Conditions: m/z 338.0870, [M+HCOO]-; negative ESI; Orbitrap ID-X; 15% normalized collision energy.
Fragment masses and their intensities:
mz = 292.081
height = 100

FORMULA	C13H10F3N5
SMILES	FC(F)(F)c1cccc(CNc2ncnc3[nH]ncc23)c1
